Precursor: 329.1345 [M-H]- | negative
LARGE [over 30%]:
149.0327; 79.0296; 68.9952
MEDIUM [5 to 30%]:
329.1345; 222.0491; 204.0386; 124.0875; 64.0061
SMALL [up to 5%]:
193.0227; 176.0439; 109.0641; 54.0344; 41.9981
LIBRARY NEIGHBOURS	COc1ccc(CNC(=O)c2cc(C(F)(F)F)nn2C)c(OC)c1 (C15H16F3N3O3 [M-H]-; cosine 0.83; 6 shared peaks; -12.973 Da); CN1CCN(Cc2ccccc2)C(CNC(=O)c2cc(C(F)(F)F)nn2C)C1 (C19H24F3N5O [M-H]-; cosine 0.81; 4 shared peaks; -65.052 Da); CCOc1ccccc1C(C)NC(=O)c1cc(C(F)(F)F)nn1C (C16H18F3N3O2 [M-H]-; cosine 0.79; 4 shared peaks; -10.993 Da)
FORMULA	C13H17F3N6O
FRAGMENTS	204.0386 C7H5F3N3O-, 176.0439 C6H5F3N3-, 149.0327 C5H4F3N2-, 124.0875 C6H10N3-, 79.0296 C4H3N2-, 68.9952 CF3-, 41.9981 CNO-
SMILES	CCc1nn(C)cc1NC(=O)NCc1cc(C(F)(F)F)nn1C
NAME	3-(3-ethyl-1-methyl-1H-pyrazol-4-yl)-1-{[1-methyl-3-(trifluoromethyl)-1H-pyrazol-5-yl]methyl}urea
INSTRUMENT	Orbitrap ID-X
COLLISION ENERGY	NCE 20/30/60 merged
